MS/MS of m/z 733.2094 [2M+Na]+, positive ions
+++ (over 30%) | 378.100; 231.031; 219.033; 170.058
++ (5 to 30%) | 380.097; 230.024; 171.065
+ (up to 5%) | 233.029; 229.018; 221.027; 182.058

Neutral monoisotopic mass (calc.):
355.1103
Deduce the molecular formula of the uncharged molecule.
C17H17N5O2S
Identify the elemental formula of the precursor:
C34H34N10NaO4S2+
MS2 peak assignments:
231.031 C8H8N4NaOS+; 170.058 C9H9NNaO+
Best-matching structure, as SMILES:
c1ccccc1NC(=O)C(C)S(=O)Cc1nnnn1-c1ccccc1
Structure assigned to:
N-phenyl-2-[(1-phenyl-1H-1,2,3,4-tetrazol-5-yl)methanesulfinyl]propanamide
MS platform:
Bruker timsTOF Pro 2
Energy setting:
40 eV
CCS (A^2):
261.5
